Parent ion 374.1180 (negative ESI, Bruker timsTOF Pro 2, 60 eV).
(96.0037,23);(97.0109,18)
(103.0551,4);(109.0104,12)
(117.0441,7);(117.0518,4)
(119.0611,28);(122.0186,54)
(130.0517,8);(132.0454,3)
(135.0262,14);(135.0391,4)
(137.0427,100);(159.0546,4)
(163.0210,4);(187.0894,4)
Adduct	[M+HCOO]-
Formula	C17H19N3O2S
Fragments	137.0427 C8H9S-; 119.0611 C7H7N2-; 96.0037 C5H4S-
Smiles	Cc1ccc(C2CC2C(=O)NCc2cccc(NC(N)=O)c2)s1
